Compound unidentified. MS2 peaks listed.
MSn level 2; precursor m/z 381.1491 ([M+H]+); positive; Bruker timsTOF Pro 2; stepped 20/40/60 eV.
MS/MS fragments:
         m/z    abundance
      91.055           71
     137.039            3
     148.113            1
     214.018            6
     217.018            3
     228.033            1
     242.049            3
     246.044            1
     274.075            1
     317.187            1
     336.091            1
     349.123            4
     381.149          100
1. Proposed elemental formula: C18H24N2O5S
2. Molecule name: methyl 4-[(3-aminopropyl)(benzyl)sulfamoyl]-2,5-dimethylfuran-3-carboxylate
3. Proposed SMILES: COC(=O)c1c(C)oc(C)c1S(=O)(=O)N(CCCN)Cc1ccccc1
